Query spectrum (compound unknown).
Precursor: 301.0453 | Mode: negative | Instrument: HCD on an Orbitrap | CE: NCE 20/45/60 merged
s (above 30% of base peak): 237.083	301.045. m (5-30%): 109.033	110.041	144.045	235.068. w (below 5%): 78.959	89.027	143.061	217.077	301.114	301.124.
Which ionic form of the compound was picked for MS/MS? [M-H]-. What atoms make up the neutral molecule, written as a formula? C15H11FN2O2S. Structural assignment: c1cnc2ccc(S(=O)(=O)Nc3cccc(F)c3)cc2c1.
